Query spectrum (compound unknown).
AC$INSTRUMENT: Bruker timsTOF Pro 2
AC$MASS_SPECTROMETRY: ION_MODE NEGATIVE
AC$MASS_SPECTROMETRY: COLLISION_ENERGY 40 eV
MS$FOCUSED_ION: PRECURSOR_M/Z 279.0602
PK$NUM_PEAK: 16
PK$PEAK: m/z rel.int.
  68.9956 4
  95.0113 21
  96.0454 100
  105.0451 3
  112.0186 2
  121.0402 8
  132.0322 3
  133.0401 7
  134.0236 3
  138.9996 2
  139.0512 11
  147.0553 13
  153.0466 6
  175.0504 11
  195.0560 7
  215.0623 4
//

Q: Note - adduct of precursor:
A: [M-H]-
Q: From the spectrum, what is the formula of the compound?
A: C10H11F3N2O4
Q: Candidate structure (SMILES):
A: Cc1nc(C)c(C(=O)NC(CC(=O)O)C(F)(F)F)o1
